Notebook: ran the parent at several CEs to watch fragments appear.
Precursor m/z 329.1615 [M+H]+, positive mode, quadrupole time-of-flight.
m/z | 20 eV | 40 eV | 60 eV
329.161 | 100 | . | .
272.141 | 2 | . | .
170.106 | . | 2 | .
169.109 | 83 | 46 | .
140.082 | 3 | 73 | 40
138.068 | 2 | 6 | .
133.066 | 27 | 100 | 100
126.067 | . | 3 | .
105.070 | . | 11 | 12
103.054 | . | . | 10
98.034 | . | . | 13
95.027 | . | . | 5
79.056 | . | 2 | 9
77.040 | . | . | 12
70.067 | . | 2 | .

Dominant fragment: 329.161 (C17H21N4O3+) at low energy, 133.066 (C9H9O+) at high energy.
What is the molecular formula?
C17H20N4O3
Which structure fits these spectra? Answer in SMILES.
[nH]1[nH]c(=O)nc1C1CCCN(C(=O)Cc2ccc3c(c2)CCO3)C1
